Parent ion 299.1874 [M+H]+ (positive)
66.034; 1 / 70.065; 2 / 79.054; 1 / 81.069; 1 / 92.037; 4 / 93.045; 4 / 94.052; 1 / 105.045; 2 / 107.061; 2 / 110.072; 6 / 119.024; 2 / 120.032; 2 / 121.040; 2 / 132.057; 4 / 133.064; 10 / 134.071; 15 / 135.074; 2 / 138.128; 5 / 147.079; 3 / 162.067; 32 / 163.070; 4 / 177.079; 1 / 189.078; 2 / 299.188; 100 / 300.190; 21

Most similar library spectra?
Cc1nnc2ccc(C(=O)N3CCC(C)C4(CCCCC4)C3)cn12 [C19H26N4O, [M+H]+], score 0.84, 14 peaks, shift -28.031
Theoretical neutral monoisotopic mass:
298.1794
Formulas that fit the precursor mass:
C17H22N4O (+2.6 ppm), C13H27FO6 (+3.2 ppm), C14H26N4OS (-8.7 ppm); 17 CHNOPSFCl formulas within 10 ppm
So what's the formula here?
C17H22N4O
Parent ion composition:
C17H23N4O+
Canonical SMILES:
Cc1nnc2ccc(C(=O)N3CCCC3C3CCCC3)cn12
Compound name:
2-cyclopentyl-1-{3-methyl-[1,2,4]triazolo[4,3-a]pyridine-6-carbonyl}pyrrolidine
Instrument:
Bruker timsTOF Pro 2
Energy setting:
20/40/60 eV combined
CCS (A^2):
177.9
